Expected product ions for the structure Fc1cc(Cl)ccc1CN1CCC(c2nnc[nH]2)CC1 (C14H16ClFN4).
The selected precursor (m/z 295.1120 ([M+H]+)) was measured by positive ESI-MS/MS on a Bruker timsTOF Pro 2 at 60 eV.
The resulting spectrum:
107.030=20, 108.038=9, 116.991=9, 143.007=100
Collision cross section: 164.7
